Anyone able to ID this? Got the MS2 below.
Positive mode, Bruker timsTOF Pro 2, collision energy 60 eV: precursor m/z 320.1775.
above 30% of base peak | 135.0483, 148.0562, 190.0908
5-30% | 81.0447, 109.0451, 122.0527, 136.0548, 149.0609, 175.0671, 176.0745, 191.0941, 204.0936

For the [M+H]+ case the neutral comes to 320.1775 - 1.0073 = 319.1702 Da.
21 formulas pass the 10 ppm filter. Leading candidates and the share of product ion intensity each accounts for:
C17H22FN3O2 +1.9 ppm, 100%
C10H19F2N9O +6.8 ppm, 67%
C12H25N5O3S +7.6 ppm, 87%
C14H26FN3O2S -8.6 ppm, 60%
C12H20F3N7 -9.4 ppm, 64%
Peak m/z 109.0451 is consistent with C7H6F+, a subformula of C17H22FN3O2 but not of C12H25N5O3S.
Top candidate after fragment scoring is C17H22FN3O2 at +1.9 ppm with RDBE 8.
Formulas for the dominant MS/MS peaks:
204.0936 C11H11FN3+, loss of C6H12O2
190.0908 C11H11FN2+, loss of C6H12NO2
176.0745 C10H9FN2+, loss of C7H14NO2
135.0483 C8H6FN+, loss of C9H17N2O2
81.0447 C4H5N2+, loss of C13H18FNO2
Pieces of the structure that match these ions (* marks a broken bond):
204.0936 *NCc1ccc(-n2ccnc2C)c(F)c1
190.0908 *Cc1ccc(-n2ccnc2C)c(F)c1
176.0745 *c1ccc(-n2ccnc2C)c(F)c1
81.0447 *n1ccnc1C
Verdict: CCOC(CC)C(=O)NCc1ccc(-n2ccnc2C)c(F)c1 (formula C17H22FN3O2).
